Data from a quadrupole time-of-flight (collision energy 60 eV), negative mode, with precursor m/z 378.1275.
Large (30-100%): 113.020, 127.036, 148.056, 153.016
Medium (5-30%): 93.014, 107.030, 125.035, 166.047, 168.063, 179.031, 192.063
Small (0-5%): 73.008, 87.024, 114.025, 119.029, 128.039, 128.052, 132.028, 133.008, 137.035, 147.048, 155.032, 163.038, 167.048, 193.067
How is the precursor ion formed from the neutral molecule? [M-H]-
What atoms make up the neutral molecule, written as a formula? C18H19F2N3O4
Which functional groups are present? amide, benzene ring, morpholine, pyrimidine, aryl fluoride
Identify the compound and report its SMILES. Cc1[nH]c(=O)[nH]c(=O)c1CCC(=O)N1CCOCC1c1cc(F)cc(F)c1
